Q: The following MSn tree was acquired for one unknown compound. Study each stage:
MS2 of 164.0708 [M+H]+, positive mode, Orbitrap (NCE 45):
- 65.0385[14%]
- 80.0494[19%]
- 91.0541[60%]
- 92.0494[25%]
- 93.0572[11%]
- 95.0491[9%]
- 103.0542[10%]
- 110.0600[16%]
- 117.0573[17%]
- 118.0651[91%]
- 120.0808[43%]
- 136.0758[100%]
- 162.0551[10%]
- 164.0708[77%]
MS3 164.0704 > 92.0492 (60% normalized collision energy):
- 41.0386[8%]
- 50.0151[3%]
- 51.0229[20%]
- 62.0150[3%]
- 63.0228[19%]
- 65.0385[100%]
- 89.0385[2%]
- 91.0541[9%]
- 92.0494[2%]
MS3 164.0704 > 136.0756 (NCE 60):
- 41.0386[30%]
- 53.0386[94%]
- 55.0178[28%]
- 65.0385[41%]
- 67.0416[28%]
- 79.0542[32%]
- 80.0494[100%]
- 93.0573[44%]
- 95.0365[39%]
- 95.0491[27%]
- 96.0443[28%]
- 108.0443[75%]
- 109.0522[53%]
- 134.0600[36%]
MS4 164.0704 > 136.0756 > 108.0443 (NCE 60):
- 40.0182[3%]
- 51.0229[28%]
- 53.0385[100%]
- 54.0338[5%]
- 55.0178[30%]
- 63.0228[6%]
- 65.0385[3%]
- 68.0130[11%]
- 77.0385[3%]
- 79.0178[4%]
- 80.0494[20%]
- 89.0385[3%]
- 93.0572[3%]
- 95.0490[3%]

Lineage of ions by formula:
C9H10NO2+ -(C3H4O2)-> C6H6N+
C9H10NO2+ -(CO)-> C8H10NO+ -(C2H4)-> C6H6NO+
FORMULA	C9H9NO2
SMILES	O=C(O)c1cncc(C2CC2)c1
NAME	5-cyclopropylnicotinic acid
